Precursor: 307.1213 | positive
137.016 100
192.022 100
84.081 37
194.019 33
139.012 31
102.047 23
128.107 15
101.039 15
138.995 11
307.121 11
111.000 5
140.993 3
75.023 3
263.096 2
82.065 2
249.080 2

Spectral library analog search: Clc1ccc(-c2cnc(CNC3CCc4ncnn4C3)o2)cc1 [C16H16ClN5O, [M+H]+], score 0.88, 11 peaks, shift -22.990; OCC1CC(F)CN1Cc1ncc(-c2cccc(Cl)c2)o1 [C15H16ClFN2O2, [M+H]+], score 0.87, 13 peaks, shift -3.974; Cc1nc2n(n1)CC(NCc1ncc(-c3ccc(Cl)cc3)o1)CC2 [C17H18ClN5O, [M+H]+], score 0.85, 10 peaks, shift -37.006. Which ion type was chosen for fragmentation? [M+H]+. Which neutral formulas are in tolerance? C16H19ClN2O2 (+1.7 ppm), C15H19N2O3P (+2.3 ppm), C11H19ClF4N2O (+5.9 ppm), C12H23N2O3PS (-8.7 ppm), C9H18N6O4S (+9.8 ppm); 45 CHNOPSFCl formulas within 10 ppm. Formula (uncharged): C16H19ClN2O2. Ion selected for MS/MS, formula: C16H20ClN2O2+. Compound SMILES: OCCCN(Cc1ncc(-c2ccc(Cl)cc2)o1)C1CC1. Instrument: Bruker timsTOF Pro 2. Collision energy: stepped 20/40/60 eV. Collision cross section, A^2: 175.2.
